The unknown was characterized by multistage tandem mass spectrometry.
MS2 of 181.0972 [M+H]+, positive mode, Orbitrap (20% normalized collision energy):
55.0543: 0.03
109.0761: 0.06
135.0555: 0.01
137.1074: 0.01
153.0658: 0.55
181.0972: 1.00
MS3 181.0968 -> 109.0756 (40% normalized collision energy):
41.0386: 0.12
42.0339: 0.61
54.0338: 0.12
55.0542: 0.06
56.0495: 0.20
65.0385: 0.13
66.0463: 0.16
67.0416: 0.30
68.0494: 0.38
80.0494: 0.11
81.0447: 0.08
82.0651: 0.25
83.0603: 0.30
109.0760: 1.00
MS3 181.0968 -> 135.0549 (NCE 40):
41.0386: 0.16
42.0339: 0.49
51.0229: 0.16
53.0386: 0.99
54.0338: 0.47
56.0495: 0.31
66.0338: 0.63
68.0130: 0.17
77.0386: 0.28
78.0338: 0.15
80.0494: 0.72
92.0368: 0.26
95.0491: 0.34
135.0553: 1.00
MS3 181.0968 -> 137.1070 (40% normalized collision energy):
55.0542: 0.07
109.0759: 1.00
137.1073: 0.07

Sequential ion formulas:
C9H13N2O2+ -(C3H4O2)-> C6H9N2+
C9H13N2O2+ -(C2H6O)-> C7H7N2O+
C9H13N2O2+ -(CO2)-> C8H13N2+
1. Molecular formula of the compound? C9H12N2O2
2. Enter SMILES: Cn1ncc(C(=O)O)c1C1CCC1
